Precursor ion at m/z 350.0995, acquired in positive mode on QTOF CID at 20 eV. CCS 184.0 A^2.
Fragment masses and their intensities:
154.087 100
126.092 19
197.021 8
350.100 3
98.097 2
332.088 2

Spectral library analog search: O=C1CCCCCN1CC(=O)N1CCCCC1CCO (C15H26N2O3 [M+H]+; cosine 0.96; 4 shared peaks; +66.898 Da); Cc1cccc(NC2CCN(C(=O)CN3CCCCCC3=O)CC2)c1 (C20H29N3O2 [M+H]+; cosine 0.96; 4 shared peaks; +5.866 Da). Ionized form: [M+H]+. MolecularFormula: C16H19N3O2S2. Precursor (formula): C16H20N3O2S2+. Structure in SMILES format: Cc1ccc(-c2csc(NC(=O)CN3CCCCCC3=O)n2)s1.
